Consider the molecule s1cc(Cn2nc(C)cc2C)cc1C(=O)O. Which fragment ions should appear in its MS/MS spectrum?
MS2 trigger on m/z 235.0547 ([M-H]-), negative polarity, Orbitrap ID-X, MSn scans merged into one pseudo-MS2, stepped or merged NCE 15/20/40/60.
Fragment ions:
65.014 39
82.996 260 C4H3S-
95.061 998 C5H7N2-
97.012 52 C5H5S-
157.077 83
191.064 999 C10H11N2S-
235.055 59 C11H11N2O2S-
